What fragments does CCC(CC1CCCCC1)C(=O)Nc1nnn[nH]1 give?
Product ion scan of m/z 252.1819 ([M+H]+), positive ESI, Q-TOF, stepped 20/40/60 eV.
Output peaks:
+++ [30-100%]: 83.086 [C6H11+]	86.046 [CH4N5+]	252.182 [C12H22N5O+]
++ [5-30%]: 69.070 [C5H9+]	97.101 [C7H13+]	139.148 [C10H19+]
+ [0-5%]: 87.043	149.133 [C11H17+]
Collision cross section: 165.9
